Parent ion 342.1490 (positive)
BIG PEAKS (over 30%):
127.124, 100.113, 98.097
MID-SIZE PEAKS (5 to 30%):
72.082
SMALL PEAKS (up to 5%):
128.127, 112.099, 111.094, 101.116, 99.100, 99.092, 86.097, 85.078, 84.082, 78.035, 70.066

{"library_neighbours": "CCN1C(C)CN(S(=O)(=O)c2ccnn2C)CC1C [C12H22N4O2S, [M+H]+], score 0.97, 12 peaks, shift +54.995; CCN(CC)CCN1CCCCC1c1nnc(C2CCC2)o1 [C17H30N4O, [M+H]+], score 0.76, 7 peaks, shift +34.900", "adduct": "[M+H]+", "formula": "C15H23N3O4S", "fragments": "127.124 C7H15N2+; 100.113 C6H14N+; 98.097 C6H12N+; 72.082 C4H10N+", "smiles": "CCN1C(C)CN(S(=O)(=O)c2ccc(C(=O)OC)nc2)CC1C", "name": "methyl 5-{[(3R,5S)-4-ethyl-3,5-dimethylpiperazin-1-yl]sulfonyl}pyridine-2-carboxylate", "instrument": "Bruker timsTOF Pro 2", "collision_energy": "60 eV", "ccs": "183.4"}
